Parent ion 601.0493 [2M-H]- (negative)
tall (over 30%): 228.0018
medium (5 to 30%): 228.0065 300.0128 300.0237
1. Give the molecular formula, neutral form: C13H13Cl2NO3
2. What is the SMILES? O=C(O)CCNC(=O)C1CC1c1cccc(Cl)c1Cl
3. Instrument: Bruker timsTOF Pro 2
4. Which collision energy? 60 eV
5. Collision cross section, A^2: 213.0
